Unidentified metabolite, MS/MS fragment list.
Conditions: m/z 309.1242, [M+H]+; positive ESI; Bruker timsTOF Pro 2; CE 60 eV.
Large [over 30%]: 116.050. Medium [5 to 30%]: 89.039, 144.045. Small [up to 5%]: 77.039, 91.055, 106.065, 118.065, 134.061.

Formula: C18H16N2O3
Groups: carboxylic acid; amide; benzene ring; indole
Smiles: O=C(O)CCc1ccc(NC(=O)c2cccc3cc[nH]c23)cc1
